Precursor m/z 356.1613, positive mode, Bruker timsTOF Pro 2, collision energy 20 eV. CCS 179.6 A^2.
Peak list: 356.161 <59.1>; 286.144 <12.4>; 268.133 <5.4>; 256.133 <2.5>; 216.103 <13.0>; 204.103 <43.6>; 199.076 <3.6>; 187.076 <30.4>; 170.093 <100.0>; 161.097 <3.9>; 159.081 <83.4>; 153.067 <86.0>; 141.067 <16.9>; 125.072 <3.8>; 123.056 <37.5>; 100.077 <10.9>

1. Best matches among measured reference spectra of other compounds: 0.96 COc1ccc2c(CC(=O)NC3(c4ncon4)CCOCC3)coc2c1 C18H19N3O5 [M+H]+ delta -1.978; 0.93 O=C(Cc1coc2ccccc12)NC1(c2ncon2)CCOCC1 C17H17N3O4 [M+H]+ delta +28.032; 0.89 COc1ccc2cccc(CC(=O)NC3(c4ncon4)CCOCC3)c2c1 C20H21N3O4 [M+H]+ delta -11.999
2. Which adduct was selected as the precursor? [M+H]+
3. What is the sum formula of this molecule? C19H21N3O4
4. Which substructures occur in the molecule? amide, benzene ring, furan
5. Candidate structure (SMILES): Cc1ccc2c(CC(=O)NC3(c4ncon4)CCOCC3)coc2c1C
